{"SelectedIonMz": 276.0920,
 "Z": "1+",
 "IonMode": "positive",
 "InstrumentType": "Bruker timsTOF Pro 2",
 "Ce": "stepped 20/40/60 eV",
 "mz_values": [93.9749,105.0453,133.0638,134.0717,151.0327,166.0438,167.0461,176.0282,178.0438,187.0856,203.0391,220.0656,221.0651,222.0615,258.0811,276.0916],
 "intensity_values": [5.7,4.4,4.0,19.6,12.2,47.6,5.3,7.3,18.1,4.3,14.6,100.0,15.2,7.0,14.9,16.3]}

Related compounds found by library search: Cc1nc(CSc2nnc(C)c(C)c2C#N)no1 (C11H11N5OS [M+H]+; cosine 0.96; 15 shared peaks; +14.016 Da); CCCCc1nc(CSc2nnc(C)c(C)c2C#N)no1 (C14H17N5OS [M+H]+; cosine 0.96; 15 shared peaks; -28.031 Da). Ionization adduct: [M+H]+. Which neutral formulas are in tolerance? C12H19ClNO2P (+1.9 ppm), C12H13N5OS (+2.3 ppm), C11H15ClFN3O2 (+3.8 ppm), C9H11F2N5O3 (+6.3 ppm); 31 CHNOPSFCl formulas within 10 ppm. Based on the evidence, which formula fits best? C12H13N5OS. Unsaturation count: 9. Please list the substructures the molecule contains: nitrile, thioether. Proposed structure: C(C)c1nc(CSc2nnc(C)c(C)c2C#N)no1.
